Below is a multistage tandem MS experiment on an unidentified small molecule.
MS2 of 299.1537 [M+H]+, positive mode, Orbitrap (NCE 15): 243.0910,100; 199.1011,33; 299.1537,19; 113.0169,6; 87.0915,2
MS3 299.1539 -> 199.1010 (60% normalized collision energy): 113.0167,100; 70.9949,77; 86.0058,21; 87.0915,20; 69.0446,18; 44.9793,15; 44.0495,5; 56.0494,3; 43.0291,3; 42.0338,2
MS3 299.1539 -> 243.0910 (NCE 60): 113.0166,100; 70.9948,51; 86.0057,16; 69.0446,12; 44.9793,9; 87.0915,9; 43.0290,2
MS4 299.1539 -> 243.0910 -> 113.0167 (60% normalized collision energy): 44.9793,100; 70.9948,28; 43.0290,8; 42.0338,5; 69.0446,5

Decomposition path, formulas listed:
C13H23N4O2S+ -(C5H8O2)-> C8H15N4S+
C13H23N4O2S+ -(C4H8)-> C9H15N4O2S+ -(C5H10N2O2)-> C4H5N2S+
Formula	C13H22N4O2S
Smiles	CC(C)(C)OC(=O)N1CCN(Cc2csc(N)n2)CC1
